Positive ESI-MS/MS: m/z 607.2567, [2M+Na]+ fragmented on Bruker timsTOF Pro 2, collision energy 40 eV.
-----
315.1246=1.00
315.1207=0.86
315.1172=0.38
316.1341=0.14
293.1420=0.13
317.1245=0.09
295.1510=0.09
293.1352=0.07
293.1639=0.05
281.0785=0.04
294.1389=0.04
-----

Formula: C17H16N4O
Precursor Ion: C34H32N8NaO2+
